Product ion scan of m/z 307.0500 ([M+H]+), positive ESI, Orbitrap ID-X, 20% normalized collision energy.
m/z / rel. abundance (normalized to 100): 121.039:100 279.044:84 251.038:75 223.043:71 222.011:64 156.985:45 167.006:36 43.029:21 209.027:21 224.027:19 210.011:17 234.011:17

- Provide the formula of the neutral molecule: C12H8ClFN6O
- What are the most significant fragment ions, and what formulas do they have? 224.027 C11H8ClFNO+, 222.011 C11H6ClFNO+, 167.006 C9H5ClF+
- Canonical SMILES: Nc1nnnn1N=Cc1ccc(-c2ccc(F)c(Cl)c2)o1
